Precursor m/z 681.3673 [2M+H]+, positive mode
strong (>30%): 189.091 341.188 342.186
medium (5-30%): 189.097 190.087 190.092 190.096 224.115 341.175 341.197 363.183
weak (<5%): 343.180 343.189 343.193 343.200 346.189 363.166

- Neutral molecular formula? C20H24N2O3
- Substructure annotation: amide; benzene ring
- Suggested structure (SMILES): O=C(NCc1noc2c1CCCC2)c1ccc(C2CCOCC2)cc1
- Instrument: Bruker timsTOF Pro 2
- Collision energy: 40 eV
- Collision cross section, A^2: 271.9
